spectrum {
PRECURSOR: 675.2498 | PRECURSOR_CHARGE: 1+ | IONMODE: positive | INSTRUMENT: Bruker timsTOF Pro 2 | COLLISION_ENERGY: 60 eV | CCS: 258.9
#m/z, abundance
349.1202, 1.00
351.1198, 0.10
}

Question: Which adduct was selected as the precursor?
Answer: [2M+Na]+
Question: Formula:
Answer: C15H22N2O4S
